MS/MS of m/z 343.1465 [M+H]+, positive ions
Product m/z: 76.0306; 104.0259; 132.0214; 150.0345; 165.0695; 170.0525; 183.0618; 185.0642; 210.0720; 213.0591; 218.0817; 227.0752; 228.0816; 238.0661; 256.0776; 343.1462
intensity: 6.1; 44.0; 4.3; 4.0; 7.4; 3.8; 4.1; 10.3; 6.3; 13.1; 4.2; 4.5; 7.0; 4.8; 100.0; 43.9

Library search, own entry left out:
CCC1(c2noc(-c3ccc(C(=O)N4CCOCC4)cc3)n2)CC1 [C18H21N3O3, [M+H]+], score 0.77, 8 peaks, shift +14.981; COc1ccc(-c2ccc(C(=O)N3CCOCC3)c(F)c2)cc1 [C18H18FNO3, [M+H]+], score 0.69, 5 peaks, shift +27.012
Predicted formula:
C19H19FN2O3
Deduce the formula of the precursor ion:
C19H20FN2O3+
Fragment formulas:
256.0776 C15H11FNO2+; 213.0591 C13H8FNO+; 104.0259 C7H4O+
Which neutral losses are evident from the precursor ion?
C4H9NO (morpholine) to 256.0776
Can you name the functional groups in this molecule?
amide, benzene ring, morpholine, aryl fluoride
What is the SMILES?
Cc1c(F)cccc1NC(=O)c1ccc(C(=O)N2CCOCC2)cc1
Instrument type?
Bruker timsTOF Pro 2
Which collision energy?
20/40/60 eV combined
CCS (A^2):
189.7
